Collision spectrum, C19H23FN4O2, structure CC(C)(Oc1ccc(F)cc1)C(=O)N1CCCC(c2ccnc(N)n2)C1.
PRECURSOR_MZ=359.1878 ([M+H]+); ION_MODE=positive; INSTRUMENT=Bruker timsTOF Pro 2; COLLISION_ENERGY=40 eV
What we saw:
m/z = 122.071,136.088,147.079,148.088,150.103,153.071,161.095,162.103,177.114,219.161,247.156,248.161
I(rel) = 12.1,19.3,9.4,16.3,4.5,12.0,8.9,100.0,19.0,12.0,11.0,5.6
annotation = C6H8N3+,-,C10H11O+,-,C8H12N3+,C9H10FO+,-,-,-,-,C13H19N4O+,-
Ion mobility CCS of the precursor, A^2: 179.5
